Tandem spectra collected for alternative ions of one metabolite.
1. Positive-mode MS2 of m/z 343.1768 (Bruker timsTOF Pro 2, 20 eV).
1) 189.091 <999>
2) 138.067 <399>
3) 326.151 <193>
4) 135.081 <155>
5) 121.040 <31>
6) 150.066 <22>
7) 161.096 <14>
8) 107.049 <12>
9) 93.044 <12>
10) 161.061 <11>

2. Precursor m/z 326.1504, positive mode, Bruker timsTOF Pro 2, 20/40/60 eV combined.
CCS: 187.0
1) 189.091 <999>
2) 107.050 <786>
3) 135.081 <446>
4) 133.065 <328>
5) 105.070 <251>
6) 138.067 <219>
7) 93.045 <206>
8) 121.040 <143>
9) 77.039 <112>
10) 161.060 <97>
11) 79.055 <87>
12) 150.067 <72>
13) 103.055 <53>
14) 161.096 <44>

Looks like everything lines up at 342.1695 from 343.1768 as [M+H]+; 342.1697 from 326.1504 as [M+H-NH3]+ neutral.
1. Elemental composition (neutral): C18H22N4O3
2. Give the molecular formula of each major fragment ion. from the [M+H-NH3]+ precursor, 189.091 C12H13O2+, 135.081 C9H11O+, 133.065 C9H9O+, 107.050 C7H7O+, 105.070 C8H9+
3. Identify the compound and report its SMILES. CCOc1ccc(CC(CNC(=O)c2cnc(C)cn2)C(N)=O)cc1
